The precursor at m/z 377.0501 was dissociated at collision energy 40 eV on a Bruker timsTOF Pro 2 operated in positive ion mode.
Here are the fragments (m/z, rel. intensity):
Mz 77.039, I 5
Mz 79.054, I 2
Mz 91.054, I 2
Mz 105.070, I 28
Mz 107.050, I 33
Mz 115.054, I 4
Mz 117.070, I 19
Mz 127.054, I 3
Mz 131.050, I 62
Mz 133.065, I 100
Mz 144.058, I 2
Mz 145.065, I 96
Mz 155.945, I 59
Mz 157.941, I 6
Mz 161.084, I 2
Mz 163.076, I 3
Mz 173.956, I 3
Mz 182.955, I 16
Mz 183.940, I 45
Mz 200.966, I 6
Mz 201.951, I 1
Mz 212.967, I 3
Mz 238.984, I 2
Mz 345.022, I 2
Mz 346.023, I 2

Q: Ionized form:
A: [M+H]+
Q: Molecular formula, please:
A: C17H17BrN2O3
Q: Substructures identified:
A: amide, methoxy, benzene ring, pyridine, aryl bromide
Q: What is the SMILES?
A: c1cnc(C(=O)NC2(COC)COc3ccccc3C2)c(Br)c1
Q: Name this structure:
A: 3-bromo-N-[3-(methoxymethyl)-3,4-dihydro-2H-1-benzopyran-3-yl]pyridine-2-carboxamide
